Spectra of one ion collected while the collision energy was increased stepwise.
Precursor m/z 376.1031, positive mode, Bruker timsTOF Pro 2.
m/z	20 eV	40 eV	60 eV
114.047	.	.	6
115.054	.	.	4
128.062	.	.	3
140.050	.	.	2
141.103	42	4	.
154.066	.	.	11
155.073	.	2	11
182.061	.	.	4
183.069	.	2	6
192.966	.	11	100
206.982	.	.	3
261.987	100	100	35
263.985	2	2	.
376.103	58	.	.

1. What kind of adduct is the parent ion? [M+H]+
2. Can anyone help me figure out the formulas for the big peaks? 261.987 C12H9BrNO+, 155.073 C11H9N+, 154.066 C11H8N+, 141.103 C7H13N2O+
3. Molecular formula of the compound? C18H22BrN3O
4. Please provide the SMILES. c1ccc(Br)cc1-c1ccc(C(=O)N2CCC(CNC)C2)n1C
